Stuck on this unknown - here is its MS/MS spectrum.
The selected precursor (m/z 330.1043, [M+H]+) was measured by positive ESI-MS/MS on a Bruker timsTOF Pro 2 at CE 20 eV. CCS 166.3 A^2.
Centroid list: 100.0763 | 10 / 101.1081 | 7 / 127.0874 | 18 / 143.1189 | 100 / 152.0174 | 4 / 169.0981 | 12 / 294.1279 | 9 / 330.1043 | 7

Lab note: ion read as [M+H]+, so M = 330.1043 - 1.0073 = 329.0970 Da.
Elemental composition C14H20ClN3O2S (+1.7 ppm, RDBE 6), picked from 62 formulas within 10 ppm.
Which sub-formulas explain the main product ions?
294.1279 C14H20N3O2S+, loss of hydrogen chloride (ClH)
169.0981 C8H13N2O2+, loss of C6H8ClNS
143.1189 C7H15N2O+, loss of C7H6ClNOS
127.0874 C6H11N2O+, loss of C8H10ClNOS
100.0763 C5H10NO+, loss of C9H11ClN2OS
Substructures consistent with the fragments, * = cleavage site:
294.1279 *c1ccc(CCNC(=O)N2CCCN(C(C)=O)CC2)s1
169.0981 *C(=O)N1CCCN(C(C)=O)CC1
143.1189 *N1CCCN(C(C)=O)CC1
Compound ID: 4-acetyl-N-[2-(5-chlorothiophen-2-yl)ethyl]-1,4-diazepane-1-carboxamide; molecular formula C14H20ClN3O2S; SMILES CC(=O)N1CCCN(C(=O)NCCc2ccc(Cl)s2)CC1
